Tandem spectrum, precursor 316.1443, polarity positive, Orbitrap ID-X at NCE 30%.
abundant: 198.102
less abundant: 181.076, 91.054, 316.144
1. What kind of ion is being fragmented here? [M+H]+
2. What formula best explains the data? C20H17N3O
3. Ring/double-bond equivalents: 14
4. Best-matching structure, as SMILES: c1ccc(CC(=O)NN=C(c2ccccc2)c2cccnc2)cc1
